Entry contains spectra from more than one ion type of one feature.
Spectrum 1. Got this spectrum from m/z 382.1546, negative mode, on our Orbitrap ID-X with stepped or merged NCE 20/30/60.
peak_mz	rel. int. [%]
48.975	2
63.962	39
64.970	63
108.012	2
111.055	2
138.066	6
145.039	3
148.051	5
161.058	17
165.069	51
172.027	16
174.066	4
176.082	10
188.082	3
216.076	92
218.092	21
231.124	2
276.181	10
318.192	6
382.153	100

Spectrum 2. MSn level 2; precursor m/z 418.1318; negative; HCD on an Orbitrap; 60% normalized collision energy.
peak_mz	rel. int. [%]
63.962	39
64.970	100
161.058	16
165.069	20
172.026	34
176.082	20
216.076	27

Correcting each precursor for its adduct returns 383.1619 from 382.1546 as [M-H]-; 383.1624 from 418.1318 as [M+Cl]-.
{"formula": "C16H25N5O4S", "fragments": "from the [M-H]- precursor, 176.082 C9H10N3O-; 138.066 C6H8N3O-; 64.970 HO2S-; 63.962 O2S-", "smiles": "Cc1oc(-c2[nH]ncc2C(=O)N(C)C)cc1S(=O)(=O)NCCCN(C)C", "name": "5-(4-{[3-(DIMETHYLAMINO)PROPYL]SULFAMOYL}-5-METHYLFURAN-2-YL)-N,N-DIMETHYL-1H-PYRAZOLE-4-CARBOXAMIDE"}
